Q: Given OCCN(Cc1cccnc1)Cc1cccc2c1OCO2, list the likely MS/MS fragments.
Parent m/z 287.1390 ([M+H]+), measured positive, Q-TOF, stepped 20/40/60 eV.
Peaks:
strong (>30%): 135.045 [C8H7O2+]
medium (5-30%): 77.039 [C6H5+] 79.055 [C6H7+] 94.066 [C6H8N+] 105.034 [C7H5O+] 194.081 [C10H12NO3+] 287.139 [C16H19N2O3+]
Collision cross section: 163.6
